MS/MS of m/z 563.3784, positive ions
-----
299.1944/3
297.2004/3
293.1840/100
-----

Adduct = [2M+Na]+
Formula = C14H26N2O3
Instrument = Bruker timsTOF Pro 2
Collision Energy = 20/40/60 eV combined
Ccs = 237.0
